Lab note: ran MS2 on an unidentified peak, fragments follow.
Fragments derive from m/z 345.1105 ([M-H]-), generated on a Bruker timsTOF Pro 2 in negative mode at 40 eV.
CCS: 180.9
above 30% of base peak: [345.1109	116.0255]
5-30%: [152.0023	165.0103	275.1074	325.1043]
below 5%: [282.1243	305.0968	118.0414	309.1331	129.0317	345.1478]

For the [M-H]- case the neutral comes to 345.1105 + 1.0073 = 346.1178 Da.
Within 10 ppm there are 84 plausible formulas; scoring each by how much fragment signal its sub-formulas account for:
C10H16ClFN10O -1.0 ppm, 88%
C15H18ClF3N4 +1.6 ppm, 94%
C10H18N8O4S +1.7 ppm, 67%
C13H15ClN10 +2.3 ppm, 78%
C12H20Cl2N8 -3.0 ppm, 79%
Since C15H18ClF3N4 explains more fragment intensity than any rival, it was chosen (+1.6 ppm, RDBE 7).
Given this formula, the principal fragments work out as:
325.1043 C15H16ClF2N4-, loss of hydrogen fluoride (FH)
282.1243 C14H15F3N3-, loss of CH2ClN
275.1074 C14H16ClN4-, loss of CHF3
165.0103 C7H4ClN3-, loss of C8H13F3N
152.0023 C6H3ClN3-, loss of C9H14F3N
116.0255 C6H2N3-, loss of C9H15ClF3N
Annotation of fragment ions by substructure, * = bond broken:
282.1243 *c1cnc(NCCC2CCN(CC(F)(F)F)CC2)c(*)c1
275.1074 *CN1CCC(CCNc2ncc(C#N)cc2Cl)CC1
165.0103 *CNc1ncc(C#N)cc1Cl
152.0023 *Nc1ncc(C#N)cc1Cl
Conclusion: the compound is N#Cc1cnc(NCCC2CCN(CC(F)(F)F)CC2)c(Cl)c1, formula C15H18ClF3N4.
